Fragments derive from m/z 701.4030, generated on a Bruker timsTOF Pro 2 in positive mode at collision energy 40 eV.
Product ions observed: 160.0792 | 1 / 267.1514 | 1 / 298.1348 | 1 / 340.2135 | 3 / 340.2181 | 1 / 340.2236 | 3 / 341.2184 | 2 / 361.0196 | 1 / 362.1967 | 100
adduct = [2M+Na]+
neutral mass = 339.2059
formula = C19H25N5O
smiles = Cc1nc(CN2CCN(C(=O)c3ccc(C4CCC4)cc3)CC2)n[nH]1
